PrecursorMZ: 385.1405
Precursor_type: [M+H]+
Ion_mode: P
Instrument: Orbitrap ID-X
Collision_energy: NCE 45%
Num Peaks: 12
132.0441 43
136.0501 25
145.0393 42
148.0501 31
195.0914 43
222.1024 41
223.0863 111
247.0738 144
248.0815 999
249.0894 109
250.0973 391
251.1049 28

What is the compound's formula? C21H16N6O2. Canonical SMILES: O=C(Nc1cccc(Cn2nc3ccccn3c2=O)c1)c1ccc2cncn2c1.
